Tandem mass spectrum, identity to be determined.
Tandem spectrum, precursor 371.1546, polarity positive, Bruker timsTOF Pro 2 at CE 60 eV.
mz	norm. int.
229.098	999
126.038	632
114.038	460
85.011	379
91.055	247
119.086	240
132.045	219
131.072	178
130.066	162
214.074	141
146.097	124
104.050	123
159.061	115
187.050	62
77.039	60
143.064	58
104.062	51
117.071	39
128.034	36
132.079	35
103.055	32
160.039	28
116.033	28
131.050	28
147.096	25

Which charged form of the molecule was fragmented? [M+H]+. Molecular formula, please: C19H22N4O2S. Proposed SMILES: Cc1nc(CCNC(=O)c2nn(-c3cccc(C(C)C)c3)cc2O)cs1.
